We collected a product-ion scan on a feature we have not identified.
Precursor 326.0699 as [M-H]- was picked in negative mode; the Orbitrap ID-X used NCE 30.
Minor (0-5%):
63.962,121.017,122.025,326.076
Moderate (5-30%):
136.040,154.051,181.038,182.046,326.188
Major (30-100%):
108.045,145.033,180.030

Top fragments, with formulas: 180.030 C8H6NO4-; 145.033 C6H9O2S-; 108.045 C6H6NO-. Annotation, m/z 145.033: C6H9O2S-. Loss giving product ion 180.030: C6H10O2S. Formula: C14H17NO6S. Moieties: carboxylic acid, phenol, methoxy, aniline nitrogen, sulfonamide, benzene ring. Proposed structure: COc1cc(C(=O)O)cc(NS(=O)(=O)C2=CCCCC2)c1O.
